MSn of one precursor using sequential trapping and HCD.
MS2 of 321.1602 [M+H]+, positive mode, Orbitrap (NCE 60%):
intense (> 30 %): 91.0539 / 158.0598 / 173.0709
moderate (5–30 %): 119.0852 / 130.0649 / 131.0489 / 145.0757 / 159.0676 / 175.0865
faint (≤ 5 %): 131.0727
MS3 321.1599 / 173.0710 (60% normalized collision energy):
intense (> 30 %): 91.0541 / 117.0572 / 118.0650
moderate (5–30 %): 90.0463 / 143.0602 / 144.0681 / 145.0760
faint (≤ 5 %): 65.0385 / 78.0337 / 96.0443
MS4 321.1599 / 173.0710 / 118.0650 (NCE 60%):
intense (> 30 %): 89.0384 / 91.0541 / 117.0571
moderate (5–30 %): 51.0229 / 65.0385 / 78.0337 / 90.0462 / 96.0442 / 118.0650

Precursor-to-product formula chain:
C20H21N2O2+, minus C10H12O gives C10H9N2O+, minus C2HNO gives C8H8N+
Formula: C20H20N2O2
Smiles: CCC(C(=O)NCc1ccc(-c2ccoc2)nc1)c1ccccc1
